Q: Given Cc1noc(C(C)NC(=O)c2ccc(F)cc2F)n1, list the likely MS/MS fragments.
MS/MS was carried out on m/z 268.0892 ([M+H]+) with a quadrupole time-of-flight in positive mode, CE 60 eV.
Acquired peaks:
m/z: 63.023 93.013 113.020 141.015 141.027
rel_int: 5 2 100 36 6
ion: - [C6H2F+] [C6H3F2+] [C7H3F2O+] -
Ion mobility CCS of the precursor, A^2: 154.0
